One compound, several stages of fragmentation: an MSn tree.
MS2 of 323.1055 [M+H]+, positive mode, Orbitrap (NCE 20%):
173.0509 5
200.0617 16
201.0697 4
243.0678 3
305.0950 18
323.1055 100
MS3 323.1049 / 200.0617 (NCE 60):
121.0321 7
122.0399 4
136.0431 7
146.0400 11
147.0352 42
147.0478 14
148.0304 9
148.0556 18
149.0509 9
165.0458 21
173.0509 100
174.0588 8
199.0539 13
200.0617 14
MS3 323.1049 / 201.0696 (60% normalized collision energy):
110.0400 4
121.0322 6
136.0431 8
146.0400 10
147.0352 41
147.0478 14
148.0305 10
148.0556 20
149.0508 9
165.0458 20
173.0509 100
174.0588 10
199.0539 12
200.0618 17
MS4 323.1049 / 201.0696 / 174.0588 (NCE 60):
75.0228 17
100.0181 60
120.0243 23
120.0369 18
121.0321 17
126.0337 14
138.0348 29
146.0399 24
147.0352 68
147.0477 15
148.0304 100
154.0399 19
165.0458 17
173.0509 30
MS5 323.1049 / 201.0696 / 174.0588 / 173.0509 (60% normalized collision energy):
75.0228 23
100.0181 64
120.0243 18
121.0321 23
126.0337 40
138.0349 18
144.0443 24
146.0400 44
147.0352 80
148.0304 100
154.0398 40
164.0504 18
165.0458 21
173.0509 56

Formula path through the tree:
C16H12FN6O+, minus C5H5N3O gives C11H7FN3+
1. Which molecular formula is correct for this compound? C16H11FN6O
2. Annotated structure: O=C(NNc1nc2cc(F)ccc2n2cccc12)c1cnccn1
